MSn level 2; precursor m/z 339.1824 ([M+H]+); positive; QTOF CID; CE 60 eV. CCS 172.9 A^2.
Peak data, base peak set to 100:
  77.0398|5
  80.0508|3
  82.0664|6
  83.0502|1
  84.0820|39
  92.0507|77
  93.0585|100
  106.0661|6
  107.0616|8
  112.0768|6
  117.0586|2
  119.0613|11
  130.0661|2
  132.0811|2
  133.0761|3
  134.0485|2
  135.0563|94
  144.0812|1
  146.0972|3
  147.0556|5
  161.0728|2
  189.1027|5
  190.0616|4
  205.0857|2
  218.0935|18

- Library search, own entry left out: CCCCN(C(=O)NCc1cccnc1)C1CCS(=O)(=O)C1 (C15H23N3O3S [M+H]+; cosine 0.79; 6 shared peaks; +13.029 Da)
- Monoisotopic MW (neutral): 338.1743
- Which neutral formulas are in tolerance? C16H31FO2S2 (+0.5 ppm), C10H24FN8O2P (+2.2 ppm), C19H22N4O2 (+2.5 ppm), C9H23FN10OS (-2.9 ppm), C9H26N10S2 (-9.5 ppm); 38 CHNOPSFCl formulas within 10 ppm
- Formula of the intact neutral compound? C19H22N4O2
- Identify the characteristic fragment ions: 84.0820 = tetrahydropyridinium (piperidine type)
- Structure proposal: CN(C(=O)NCc1ccncc1)C1CCCN(c2ccccc2)C1=O
